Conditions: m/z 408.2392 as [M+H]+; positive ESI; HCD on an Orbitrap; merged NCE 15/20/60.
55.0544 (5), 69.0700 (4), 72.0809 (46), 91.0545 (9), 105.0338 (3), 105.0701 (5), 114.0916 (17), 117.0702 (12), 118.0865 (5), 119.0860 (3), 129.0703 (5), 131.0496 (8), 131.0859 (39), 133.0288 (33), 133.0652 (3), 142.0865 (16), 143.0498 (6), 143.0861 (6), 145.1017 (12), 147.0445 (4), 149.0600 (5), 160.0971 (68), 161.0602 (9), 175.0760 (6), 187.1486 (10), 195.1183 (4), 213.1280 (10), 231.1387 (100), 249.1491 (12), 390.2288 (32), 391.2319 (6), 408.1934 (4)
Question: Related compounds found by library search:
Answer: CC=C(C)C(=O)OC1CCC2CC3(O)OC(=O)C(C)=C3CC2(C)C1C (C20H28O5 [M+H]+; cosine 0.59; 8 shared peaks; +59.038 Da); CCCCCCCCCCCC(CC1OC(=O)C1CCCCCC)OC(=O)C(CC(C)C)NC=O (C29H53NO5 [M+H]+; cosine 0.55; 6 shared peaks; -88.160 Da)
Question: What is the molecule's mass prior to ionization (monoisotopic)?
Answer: 407.2308
Question: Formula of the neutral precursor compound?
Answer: C22H33NO6
Question: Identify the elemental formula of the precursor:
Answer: C22H34NO6+
Question: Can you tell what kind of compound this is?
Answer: Organoheterocyclic compounds / Naphthofurans
Question: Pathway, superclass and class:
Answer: Terpenoids > Sesquiterpenoids > Drimane sesquiterpenoids
Question: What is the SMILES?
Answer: O=C1OCC2(O)C1=CCC1C(C)(C)CCC(OC(=O)C(NC(C)=O)C(C)C)C12C
Question: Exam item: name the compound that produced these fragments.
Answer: Berkedrimane B
Question: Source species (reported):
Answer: Penicillium solitum
